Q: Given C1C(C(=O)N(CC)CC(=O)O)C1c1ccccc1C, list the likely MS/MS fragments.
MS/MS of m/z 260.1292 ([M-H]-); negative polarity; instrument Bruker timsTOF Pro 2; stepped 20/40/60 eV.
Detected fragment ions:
115.056 3% C9H7-
124.076 2% C7H10NO-
129.071 7% C10H9-
131.087 2% C10H11-
157.066 100% C11H9O-
159.081 4% C11H11O-
216.140 26% C14H18NO-
260.130 35% C15H18NO3-
Ion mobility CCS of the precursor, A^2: 166.2
